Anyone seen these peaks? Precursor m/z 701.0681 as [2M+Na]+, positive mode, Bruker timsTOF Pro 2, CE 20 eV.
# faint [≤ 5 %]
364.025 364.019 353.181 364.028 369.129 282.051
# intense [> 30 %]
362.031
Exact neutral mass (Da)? 339.0399. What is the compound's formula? C15H14FNO3S2.
